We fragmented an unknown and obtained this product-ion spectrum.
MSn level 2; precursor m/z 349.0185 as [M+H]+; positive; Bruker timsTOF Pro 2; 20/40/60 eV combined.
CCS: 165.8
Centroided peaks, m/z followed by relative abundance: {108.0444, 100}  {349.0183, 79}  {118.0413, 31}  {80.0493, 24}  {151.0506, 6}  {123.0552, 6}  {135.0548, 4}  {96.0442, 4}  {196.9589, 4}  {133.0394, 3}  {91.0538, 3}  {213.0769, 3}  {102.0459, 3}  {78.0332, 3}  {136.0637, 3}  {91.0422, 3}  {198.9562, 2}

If [M+H]+ is correct, the neutral compound is 349.0185 - 1.0073 = 348.0112 Da.
Allowing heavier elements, C15H13BrN2O3 fits at +0.8 ppm (RDBE 10).
With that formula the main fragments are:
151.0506 C7H7N2O2+, loss of C8H7BrO
135.0548 C7H7N2O+, loss of C8H7BrO2
123.0552 C6H7N2O+, loss of C9H7BrO2
118.0413 C8H6O+, loss of C7H8BrN2O2
108.0444 C6H6NO+, loss of C9H8BrNO2
96.0442 C5H6NO+, loss of C10H8BrNO2
80.0493 C5H6N+, loss of C10H8BrNO3
Cleavage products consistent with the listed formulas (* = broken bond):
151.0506 *C(=O)NCc1ccc(O)nc1
135.0548 *C(=O)NCc1ccc(*)nc1
123.0552 *NCc1ccc(O)nc1
118.0413 *c1ccc2c(c1)CC(*)O2
It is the C15H13BrN2O3 compound drawn as O=C(NCc1ccc(O)nc1)C1Cc2cc(Br)ccc2O1.
